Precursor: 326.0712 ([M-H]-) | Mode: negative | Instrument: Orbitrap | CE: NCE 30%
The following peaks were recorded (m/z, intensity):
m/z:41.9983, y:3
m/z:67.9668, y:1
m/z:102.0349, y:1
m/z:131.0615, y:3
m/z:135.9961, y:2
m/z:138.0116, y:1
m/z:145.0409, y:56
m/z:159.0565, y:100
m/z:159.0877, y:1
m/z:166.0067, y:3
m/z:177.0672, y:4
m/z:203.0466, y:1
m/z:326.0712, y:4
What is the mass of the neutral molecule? 327.0775. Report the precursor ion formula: C17H13ClN3O2-. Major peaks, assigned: 159.0565 C9H7N2O-; 145.0409 C8H5N2O-; 41.9983 CNO-. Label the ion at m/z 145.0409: C8H5N2O-. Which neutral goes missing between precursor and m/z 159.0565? C8H6ClNO. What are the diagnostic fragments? 41.9983 = cyanate. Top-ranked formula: C17H14ClN3O2. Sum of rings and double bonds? 12. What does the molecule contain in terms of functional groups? amide; benzene ring; pyrimidine; aryl chloride. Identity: N-(4-chlorobenzyl)-2-(4-oxo-3(4H)-quinazolinyl)acetamide. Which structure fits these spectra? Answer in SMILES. O=c1c2ccccc2ncn1CC(=O)NCc1ccc(Cl)cc1.
